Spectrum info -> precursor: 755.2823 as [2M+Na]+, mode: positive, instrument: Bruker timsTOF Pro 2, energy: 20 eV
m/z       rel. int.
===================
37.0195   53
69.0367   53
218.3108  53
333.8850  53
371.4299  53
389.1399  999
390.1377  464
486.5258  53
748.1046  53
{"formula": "C15H22N6O3S", "precursor_ion": "C30H44N12NaO6S2+"}
